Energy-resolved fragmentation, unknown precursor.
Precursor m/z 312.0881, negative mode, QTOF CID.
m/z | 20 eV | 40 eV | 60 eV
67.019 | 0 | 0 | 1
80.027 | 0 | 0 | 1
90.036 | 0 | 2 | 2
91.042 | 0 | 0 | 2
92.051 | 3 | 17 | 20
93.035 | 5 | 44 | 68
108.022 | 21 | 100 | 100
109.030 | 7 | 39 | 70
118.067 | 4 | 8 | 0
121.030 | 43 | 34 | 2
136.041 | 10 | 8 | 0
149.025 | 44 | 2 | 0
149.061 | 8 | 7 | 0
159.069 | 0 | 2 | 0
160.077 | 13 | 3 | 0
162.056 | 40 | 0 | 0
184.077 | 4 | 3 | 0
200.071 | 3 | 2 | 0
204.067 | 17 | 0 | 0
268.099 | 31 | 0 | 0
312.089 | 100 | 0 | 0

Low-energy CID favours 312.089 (C17H14NO5-), whereas high-energy CID favours 108.022 (C6H4O2-).
Adduct	[M-H]-
Fragments	268.099 C16H14NO3-, 204.067 C11H10NO3-, 162.056 C9H8NO2-, 160.077 C10H10NO-, 149.025 C8H5O3-, 136.041 C7H6NO2-, 121.030 C7H5O2-, 109.030 C6H5O2-
Formula	C17H15NO5
Smiles	CC1Oc2ccccc2OC1C(=O)Nc1cccc(C(=O)O)c1
